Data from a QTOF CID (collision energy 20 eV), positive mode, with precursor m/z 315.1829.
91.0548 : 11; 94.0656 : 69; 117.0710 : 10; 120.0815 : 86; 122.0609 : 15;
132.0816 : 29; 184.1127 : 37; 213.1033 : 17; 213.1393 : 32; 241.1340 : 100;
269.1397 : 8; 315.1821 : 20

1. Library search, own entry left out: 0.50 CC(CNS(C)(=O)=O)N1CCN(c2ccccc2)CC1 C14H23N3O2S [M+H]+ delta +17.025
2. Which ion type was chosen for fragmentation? [M+H]+
3. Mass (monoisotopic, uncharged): 314.1743
4. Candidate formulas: C9H24ClFN8O (+3.4 ppm), C17H22N4O2 (+4.3 ppm), C12H23ClN8 (+7.0 ppm); 26 CHNOPSFCl formulas within 10 ppm
5. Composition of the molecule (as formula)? C17H22N4O2
6. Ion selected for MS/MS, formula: C17H23N4O2+
7. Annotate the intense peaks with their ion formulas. 269.1397 C15H17N4O+, 132.0816 C9H10N+, 120.0815 C8H10N+, 117.0710 C9H9+, 91.0548 C7H7+
8. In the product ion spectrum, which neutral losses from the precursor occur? C2H6O (ethanol) to 269.1397
9. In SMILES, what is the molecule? CCOC(CNC(=O)Cn1cc(C2CC2)nn1)c1ccccc1
10. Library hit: 2-(4-cyclopropyl-1H-1,2,3-triazol-1-yl)-N-(2-ethoxy-2-phenylethyl)acetamide
